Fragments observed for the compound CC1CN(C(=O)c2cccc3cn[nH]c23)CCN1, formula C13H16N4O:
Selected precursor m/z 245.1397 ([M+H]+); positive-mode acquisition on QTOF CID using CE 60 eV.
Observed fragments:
TALL (30-100%): [90.034 / 117.045]
MEDIUM (5-30%): [145.040]
